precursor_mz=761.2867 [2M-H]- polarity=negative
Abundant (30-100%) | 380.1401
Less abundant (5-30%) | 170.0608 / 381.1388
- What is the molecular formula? C24H19N3O2
- Main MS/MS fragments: 380.1401 C24H18N3O2-, 170.0608 C11H8NO-
- Which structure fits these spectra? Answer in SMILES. O=C(Nc1ccc(CNC(=O)c2cccc3ccccc23)cc1)c1ccncc1
- Instrument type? Bruker timsTOF Pro 2
- Energy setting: stepped 20/40/60 eV
- CCS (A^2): 275.0
